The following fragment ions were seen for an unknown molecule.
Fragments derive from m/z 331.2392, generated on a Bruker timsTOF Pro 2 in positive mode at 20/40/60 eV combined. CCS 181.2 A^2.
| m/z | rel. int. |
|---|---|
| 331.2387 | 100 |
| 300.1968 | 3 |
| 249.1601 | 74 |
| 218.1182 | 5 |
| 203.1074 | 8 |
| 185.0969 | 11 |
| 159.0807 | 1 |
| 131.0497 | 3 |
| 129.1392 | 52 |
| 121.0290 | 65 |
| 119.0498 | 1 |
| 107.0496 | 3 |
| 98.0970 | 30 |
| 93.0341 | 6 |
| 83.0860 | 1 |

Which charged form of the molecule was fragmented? [M+H]+
MONOISOTOPIC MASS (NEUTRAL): 330.2307
Write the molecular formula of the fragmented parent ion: C20H31N2O2+
What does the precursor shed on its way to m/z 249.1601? C6H10
Proposed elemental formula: C20H30N2O2
Inferred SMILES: CNCC1CCCN(C(=O)c2ccccc2OC2CCCCC2)C1
